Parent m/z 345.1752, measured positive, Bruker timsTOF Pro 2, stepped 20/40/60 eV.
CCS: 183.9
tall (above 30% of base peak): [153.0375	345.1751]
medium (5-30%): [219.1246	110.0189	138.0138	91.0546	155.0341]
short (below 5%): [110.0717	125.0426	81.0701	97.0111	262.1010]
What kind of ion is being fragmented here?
[M+H]+
Uncharged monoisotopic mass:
344.1671
Precursor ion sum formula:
C18H25N4OS+
Loss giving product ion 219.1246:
C7H10S
Q: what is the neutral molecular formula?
C18H24N4OS
Index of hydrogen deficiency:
9
What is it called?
N-[1-(5-ethyl-4-methylthiophene-2-carbonyl)piperidin-4-yl]-6-methylpyridazin-3-amine
Write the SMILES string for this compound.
CCc1sc(C(=O)N2CCC(Nc3ccc(C)nn3)CC2)cc1C
